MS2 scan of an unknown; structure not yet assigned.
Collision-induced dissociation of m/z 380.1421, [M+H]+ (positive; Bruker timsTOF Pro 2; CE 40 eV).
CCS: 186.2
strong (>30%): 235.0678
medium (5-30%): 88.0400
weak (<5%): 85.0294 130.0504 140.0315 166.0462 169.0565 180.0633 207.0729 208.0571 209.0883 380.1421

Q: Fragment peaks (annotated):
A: 235.0678 C12H9F2N2O+, 130.0504 C5H8NO3+, 88.0400 C3H6NO2+
Q: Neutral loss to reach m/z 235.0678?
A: C6H11NO3
Q: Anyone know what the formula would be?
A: C18H19F2N3O4
Q: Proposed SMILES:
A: c1cc(F)cc(F)c1-n1nc(C)c(C(=O)N2CCOC(CC(=O)O)C2)c1C
